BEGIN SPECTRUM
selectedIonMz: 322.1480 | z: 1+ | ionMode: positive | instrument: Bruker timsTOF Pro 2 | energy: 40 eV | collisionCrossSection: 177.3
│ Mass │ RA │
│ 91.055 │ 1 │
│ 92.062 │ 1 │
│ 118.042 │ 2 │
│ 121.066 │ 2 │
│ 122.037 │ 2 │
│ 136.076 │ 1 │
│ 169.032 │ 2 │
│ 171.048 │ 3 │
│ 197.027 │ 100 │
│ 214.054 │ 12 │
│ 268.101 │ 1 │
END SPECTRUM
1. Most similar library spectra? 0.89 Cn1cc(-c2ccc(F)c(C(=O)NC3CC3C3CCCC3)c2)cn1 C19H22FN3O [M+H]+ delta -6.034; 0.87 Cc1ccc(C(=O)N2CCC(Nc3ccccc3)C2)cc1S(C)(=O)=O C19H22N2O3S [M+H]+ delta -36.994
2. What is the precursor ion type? [M+H]+
3. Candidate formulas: C17H23NO3S (+2.7 ppm), C13H22F2N3O2P (-3.3 ppm), C14H19N5O4 (-9.3 ppm); 31 CHNOPSFCl formulas within 10 ppm
4. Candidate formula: C17H23NO3S
5. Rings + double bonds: 7
6. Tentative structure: c1(C(=O)N(C2CCC2)C2CCC2)ccc(C)c(S(C)(=O)=O)c1
